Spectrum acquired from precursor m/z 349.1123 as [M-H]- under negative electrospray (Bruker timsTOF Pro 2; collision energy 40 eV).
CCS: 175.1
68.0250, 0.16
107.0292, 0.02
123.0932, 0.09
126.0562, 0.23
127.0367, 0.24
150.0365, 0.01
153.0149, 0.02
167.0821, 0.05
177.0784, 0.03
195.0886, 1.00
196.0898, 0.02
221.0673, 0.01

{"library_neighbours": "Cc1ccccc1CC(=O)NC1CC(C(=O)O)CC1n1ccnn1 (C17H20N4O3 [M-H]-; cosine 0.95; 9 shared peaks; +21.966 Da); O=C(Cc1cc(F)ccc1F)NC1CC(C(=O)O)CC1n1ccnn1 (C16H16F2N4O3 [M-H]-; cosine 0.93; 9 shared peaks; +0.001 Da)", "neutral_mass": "350.1190", "candidate_formulas": "C9H22ClF2N6O2P (-0.8 ppm), C16H16F2N4O3 (+1.5 ppm), C16H24F2O2S2 (+2.9 ppm), C9H13F3N10O2 (+5.9 ppm); 93 CHNOPSFCl formulas within 10 ppm", "formula": "C16H16F2N4O3", "groups": "carboxylic acid, amide, benzene ring, aryl fluoride", "smiles": "O=C(Cc1cccc(F)c1F)NC1CC(C(=O)O)CC1n1ccnn1"}
